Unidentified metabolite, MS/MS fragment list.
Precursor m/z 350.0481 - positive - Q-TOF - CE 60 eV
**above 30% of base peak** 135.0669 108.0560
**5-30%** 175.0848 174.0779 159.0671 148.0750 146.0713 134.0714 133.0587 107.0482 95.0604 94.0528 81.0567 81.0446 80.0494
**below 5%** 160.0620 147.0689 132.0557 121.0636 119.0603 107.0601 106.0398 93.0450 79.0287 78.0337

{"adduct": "[M+H]+", "fragments": "174.0779 C8H8N5+, 159.0671 C8H7N4+, 95.0604 C5H7N2+", "formula": "C14H12ClN5O2S", "rdbe": "11", "smiles": "Cc1ccc(-n2nccc2NS(=O)(=O)c2cccc(Cl)c2)nn1", "name": "3-chloro-N-[1-(6-methylpyridazin-3-yl)-1H-pyrazol-5-yl]benzene-1-sulfonamide"}
